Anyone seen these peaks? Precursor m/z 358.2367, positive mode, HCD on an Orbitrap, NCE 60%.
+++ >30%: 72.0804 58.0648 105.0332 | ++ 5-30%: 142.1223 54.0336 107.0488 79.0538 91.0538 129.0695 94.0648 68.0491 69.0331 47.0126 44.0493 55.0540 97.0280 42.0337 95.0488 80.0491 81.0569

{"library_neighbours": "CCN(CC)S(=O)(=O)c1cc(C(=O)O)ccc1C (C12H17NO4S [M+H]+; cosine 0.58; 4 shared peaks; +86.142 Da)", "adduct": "[M+H]+", "formula": "C22H31NO3", "fragments": "142.1223 C8H16NO+, 105.0332 C7H5O+, 72.0804 C4H10N+, 58.0648 C3H8N+, 54.0336 C3H4N+", "class": "Benzenoids / Benzene and substituted derivatives", "smiles": "CCN(CC)CC#CCOC(=O)C(O)(c1ccccc1)C1CCCCC1", "name": "oxybutynin"}
